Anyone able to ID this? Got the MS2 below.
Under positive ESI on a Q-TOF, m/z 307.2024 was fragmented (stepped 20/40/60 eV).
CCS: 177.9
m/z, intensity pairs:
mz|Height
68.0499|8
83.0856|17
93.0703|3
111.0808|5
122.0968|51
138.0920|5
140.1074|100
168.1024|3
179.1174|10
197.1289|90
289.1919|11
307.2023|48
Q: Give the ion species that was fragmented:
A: [M+H]+
Q: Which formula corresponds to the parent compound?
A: C17H26N2O3
Q: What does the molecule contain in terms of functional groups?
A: amide; alcohol; pyrrolidine
Q: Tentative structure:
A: O=C(CC1CCCC1)NCC(=O)N1CC2CC3CC2C1C3O
